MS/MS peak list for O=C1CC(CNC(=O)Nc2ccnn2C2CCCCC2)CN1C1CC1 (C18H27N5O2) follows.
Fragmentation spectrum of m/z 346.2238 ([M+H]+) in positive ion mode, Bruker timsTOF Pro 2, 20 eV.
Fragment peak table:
> 30 % at m/z 155.1187 [C8H15N2O+]	192.1140 [C10H14N3O+].
5–30 % at m/z 84.0557 [C3H6N3+]	110.0353 [C4H4N3O+]	264.1455 [C12H18N5O2+]	346.2236 [C18H28N5O2+].
≤ 5 % at m/z 72.0810 [C4H10N+]	181.0975 [C9H13N2O2+].
CCS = 179.4
